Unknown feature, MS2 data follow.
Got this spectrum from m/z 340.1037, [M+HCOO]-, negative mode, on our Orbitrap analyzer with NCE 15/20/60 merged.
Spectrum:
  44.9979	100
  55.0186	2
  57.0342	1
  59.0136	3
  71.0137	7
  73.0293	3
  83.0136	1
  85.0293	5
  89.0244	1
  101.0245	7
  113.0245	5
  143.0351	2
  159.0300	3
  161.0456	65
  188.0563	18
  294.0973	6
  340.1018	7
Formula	C14H17NO6
Smiles	N#CC(OC1OC(CO)C(O)C(O)C1O)c1ccccc1
Name	Prulaurasin
